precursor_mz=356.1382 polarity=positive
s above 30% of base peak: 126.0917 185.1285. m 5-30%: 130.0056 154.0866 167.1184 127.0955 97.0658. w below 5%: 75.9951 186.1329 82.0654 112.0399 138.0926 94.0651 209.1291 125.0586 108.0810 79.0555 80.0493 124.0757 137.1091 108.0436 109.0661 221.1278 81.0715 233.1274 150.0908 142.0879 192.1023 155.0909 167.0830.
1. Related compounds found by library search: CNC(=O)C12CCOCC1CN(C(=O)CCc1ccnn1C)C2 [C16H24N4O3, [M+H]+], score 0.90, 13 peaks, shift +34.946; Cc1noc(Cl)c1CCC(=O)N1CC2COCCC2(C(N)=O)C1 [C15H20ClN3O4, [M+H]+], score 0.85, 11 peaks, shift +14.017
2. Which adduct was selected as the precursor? [M+H]+
3. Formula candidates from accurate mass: C16H22ClN3O4 (+2.9 ppm), C22H17N3O2 (-3.2 ppm), C11H19F6N3O3 (-6.0 ppm); 72 CHNOPSFCl formulas within 10 ppm
4. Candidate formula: C16H22ClN3O4
5. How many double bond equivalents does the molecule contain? 7
6. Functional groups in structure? amide, pyrrolidine, aryl chloride
7. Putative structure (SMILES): C1N(C(=O)CCc2c(C)noc2Cl)CC2COCCC12C(=O)NC
8. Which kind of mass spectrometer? Bruker timsTOF Pro 2
9. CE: 40 eV
10. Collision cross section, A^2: 174.1
